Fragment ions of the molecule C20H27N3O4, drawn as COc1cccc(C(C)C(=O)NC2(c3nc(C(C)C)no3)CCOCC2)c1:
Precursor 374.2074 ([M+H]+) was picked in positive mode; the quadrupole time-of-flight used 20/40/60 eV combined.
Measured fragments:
data <- data.frame(mass = c(79.0552, 100.0763, 103.0548, 105.0705, 135.0811, 195.1137, 212.1401, 374.2079),
  relInt = c(65, 208, 77, 227, 1000, 71, 67, 139))
